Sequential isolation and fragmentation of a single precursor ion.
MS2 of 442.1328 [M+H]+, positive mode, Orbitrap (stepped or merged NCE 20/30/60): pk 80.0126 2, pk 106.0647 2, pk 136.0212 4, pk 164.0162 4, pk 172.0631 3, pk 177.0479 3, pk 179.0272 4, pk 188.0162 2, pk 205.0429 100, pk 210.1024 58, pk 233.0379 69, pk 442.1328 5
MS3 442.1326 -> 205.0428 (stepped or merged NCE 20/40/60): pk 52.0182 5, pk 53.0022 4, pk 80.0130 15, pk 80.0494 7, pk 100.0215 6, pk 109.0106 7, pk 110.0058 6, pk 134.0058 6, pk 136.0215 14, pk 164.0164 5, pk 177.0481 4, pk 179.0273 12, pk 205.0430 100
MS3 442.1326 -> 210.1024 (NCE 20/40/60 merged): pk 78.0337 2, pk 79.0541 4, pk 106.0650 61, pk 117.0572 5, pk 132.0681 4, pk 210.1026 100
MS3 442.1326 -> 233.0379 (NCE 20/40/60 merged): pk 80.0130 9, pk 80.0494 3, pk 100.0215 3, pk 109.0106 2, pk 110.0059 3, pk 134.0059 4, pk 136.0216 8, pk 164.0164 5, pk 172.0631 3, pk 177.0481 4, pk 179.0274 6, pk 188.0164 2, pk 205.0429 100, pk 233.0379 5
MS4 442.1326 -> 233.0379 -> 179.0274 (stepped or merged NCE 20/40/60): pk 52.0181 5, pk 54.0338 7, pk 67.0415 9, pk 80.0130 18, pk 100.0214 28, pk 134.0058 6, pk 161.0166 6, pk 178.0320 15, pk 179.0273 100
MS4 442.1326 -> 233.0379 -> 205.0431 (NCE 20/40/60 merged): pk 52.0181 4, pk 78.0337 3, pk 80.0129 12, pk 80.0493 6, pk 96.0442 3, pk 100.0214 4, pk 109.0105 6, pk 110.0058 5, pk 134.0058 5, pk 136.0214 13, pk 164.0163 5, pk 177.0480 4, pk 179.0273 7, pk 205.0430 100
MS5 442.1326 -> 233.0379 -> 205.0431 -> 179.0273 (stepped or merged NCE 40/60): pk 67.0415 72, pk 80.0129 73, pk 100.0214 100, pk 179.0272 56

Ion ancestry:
C24H20N5O2S+ -(C14H11N3O)-> C10H9N2OS+
C24H20N5O2S+ -(C11H8N2O2S)-> C13H12N3+
C24H20N5O2S+ -(C13H11N3)-> C11H9N2O2S+ -(C3H2O)-> C8H7N2OS+
C24H20N5O2S+ -(C13H11N3)-> C11H9N2O2S+ -(CO)-> C10H9N2OS+ -(C2H2)-> C8H7N2OS+
formula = C24H19N5O2S
smiles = CC(C(=O)Nc1ccccc1-c1cn2ccccc2n1)n1nc(-c2cccs2)ccc1=O
